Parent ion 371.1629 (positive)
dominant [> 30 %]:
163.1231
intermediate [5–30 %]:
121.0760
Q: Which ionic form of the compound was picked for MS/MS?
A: [M+H]+
Q: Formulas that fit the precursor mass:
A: C15H28FO7P (-0.1 ppm), C20H23ClN4O (-1.1 ppm), C16H29F2O3PS (+3.6 ppm), C14H28Cl2N4O3 (+4.8 ppm), C10H23F5N6OS (-4.9 ppm); 43 CHNOPSFCl formulas within 5 ppm
Q: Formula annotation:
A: C20H23ClN4O
Q: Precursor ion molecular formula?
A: C20H24ClN4O+
Q: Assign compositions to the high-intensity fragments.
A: 163.1231 C10H15N2+; 121.0760 C7H9N2+
Q: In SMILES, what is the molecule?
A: c1[nH]c2cccc(Cl)c2c1CC(=O)NC1CCCc2cn(C(C)C)nc21
Q: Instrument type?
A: Orbitrap ID-X
Q: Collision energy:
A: 30% (normalized)
